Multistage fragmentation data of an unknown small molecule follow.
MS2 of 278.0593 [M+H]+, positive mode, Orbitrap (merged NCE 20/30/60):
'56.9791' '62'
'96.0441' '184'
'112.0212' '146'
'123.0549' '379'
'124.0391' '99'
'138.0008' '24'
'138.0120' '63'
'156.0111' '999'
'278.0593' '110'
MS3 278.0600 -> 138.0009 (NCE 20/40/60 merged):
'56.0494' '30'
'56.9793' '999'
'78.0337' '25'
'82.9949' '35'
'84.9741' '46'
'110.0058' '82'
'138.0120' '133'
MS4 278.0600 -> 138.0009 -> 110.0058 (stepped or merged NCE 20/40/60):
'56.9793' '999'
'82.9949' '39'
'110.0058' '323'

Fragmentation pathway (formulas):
C12H12N3O3S+ -(C6H8N2O2)-> C6H4NOS+ -(CO)-> C5H4NS+
FORMULA	C12H11N3O3S
SMILES	O=C(O)c1csc(CCNC(=O)c2ccccn2)n1
